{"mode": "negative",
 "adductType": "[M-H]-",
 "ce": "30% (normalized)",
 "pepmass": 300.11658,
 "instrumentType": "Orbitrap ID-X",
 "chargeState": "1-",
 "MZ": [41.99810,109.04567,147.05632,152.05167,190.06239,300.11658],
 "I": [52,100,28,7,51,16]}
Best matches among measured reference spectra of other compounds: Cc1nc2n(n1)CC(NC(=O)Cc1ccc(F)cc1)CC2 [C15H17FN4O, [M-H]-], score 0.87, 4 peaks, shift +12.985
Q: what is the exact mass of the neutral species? 301.1227
Formulas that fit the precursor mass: C15H21ClFNO2 (-2.1 ppm), C16H16FN3O2 (+4.0 ppm), C9H24N3O4PS (+4.5 ppm); 17 CHNOPSFCl formulas within 5 ppm
Q: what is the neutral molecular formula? C16H16FN3O2
Report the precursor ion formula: C16H15FN3O2-
MS2 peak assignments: 190.06239 C9H8N3O2-, 152.05167 C8H7FNO-, 147.05632 C8H7N2O-, 109.04567 C7H6F-, 41.99810 CNO-
Deduced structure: O=C(Cc1cccc(F)c1)NC1CCc2n[nH]c(=O)cc2C1
